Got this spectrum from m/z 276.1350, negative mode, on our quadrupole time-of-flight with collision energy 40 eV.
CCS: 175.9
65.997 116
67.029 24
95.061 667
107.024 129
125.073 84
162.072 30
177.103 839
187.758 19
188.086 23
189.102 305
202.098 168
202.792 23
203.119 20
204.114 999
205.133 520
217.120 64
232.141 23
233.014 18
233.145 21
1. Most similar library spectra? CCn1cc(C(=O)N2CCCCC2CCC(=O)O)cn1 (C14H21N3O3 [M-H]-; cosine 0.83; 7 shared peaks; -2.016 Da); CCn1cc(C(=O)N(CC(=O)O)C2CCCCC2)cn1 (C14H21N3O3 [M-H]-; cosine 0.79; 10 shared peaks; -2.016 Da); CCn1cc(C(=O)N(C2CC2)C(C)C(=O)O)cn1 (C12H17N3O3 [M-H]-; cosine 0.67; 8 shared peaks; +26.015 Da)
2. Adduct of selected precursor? [M-H]-
3. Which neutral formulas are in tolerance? C14H19N3O3 (-1.3 ppm), C9H19F4N3O2 (+3.4 ppm), C11H20FN3O4 (-5.4 ppm); 11 CHNOPSFCl formulas within 10 ppm
4. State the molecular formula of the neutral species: C14H19N3O3
5. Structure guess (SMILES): CCn1cc(C(=O)N2CCC3(CC2)CC3C(=O)O)cn1
6. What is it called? 6-(1-ethyl-1H-pyrazole-4-carbonyl)-6-azaspiro[2.5]octane-1-carboxylic acid
